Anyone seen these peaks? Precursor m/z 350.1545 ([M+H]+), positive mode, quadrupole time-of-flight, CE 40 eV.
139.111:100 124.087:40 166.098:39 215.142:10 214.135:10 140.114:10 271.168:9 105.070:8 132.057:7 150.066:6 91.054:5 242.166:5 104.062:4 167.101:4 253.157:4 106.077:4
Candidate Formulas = C17H23N3O3S (+3.5 ppm), C19H21F2NO3 (-4.9 ppm), C19H24ClNO3 (+7.9 ppm); 58 CHNOPSFCl formulas within 10 ppm
Formula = C17H23N3O3S
Precursor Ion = C17H24N3O3S+
Fragments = 271.168 C16H21N3O+, 214.135 C13H16N3+, 166.098 C8H12N3O+
Groups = amide; sulfone; benzene ring; pyrazole
Smiles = CC(C(=O)Nc1cc(C(C)(C)C)nn1-c1ccccc1)S(C)(=O)=O
Name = N-(3-tert-butyl-1-phenyl-1H-pyrazol-5-yl)-2-methanesulfonylpropanamide
